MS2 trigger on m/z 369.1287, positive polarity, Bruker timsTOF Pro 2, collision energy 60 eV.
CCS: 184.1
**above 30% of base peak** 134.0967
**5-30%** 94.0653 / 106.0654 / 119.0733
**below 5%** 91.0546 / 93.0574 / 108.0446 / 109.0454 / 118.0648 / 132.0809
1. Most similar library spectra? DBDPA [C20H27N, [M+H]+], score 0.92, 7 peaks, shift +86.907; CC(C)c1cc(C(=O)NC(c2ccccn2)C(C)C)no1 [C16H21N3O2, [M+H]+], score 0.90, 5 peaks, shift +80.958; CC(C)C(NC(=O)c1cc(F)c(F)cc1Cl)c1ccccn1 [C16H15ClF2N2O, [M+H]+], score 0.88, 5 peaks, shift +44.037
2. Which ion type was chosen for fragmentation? [M+NH4]+
3. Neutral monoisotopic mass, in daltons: 351.0941
4. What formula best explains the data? C17H18FNO4S
5. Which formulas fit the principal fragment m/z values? 134.0967 C9H12N+, 119.0733 C8H9N+, 94.0653 C6H8N+, 93.0574 C6H7N+
6. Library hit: 2-[4-(3-fluoro-2-methylbenzenesulfonamido)phenyl]-2-methylpropanoic acid
7. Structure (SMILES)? CC(C)(C(=O)O)c1ccc(NS(=O)(=O)c2cccc(F)c2C)cc1
